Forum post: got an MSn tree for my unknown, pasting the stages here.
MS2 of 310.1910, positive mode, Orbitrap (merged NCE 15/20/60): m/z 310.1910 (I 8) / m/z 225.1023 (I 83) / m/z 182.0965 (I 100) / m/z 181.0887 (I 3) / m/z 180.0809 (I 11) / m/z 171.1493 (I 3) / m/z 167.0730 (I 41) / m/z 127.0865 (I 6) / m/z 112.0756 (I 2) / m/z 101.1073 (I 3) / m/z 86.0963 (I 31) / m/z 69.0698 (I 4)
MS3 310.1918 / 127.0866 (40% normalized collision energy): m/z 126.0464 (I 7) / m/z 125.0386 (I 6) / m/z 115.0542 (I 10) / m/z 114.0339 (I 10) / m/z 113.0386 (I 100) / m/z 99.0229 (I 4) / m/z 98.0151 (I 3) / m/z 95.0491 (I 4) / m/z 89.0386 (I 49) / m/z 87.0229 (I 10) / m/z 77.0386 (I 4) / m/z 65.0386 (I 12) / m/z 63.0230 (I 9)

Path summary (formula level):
C19H24N3O+, minus C13H13N gives C6H11N2O+
Ion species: [M+H]+. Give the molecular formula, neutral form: C19H23N3O. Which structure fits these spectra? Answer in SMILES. O=C(NC(Cc1ccccn1)c1ccccc1)N1CCCCC1.
